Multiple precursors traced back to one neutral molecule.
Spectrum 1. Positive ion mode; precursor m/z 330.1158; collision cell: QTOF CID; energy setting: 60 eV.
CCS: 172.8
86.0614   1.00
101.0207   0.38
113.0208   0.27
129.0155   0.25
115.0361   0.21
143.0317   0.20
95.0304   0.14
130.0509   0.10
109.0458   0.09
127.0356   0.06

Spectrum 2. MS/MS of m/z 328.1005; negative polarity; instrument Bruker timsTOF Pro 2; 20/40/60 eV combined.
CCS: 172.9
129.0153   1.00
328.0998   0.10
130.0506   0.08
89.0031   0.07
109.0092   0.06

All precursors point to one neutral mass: 329.1085 from 330.1158 as [M+H]+, 329.1078 from 328.1005 as [M-H]-.
What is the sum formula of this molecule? C15H17F2NO5
For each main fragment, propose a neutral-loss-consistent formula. from the [M+H]+ precursor, 129.0155 C6H3F2O+, 115.0361 C6H5F2+, 113.0208 C6H3F2+, 101.0207 C5H3F2+, 86.0614 C4H8NO+
SMILES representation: O=C(O)C1COCCN1C(=O)CCCOc1ccc(F)cc1F
